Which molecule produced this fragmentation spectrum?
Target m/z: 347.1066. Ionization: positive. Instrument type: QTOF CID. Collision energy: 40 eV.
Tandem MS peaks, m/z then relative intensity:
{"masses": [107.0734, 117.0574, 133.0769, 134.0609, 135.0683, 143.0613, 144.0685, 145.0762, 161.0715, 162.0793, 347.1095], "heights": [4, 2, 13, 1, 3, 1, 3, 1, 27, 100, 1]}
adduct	[M+H]+
fragments	162.0793 C9H10N2O+, 161.0715 C9H9N2O+, 144.0685 C9H8N2+, 133.0769 C8H9N2+, 107.0734 C7H9N+
formula	C17H18N2O4S
groups	lactam; aniline nitrogen; sulfonamide; benzene ring
smiles	CCOc1ccc(S(=O)(=O)Nc2ccc3c(c2)CCC(=O)N3)cc1
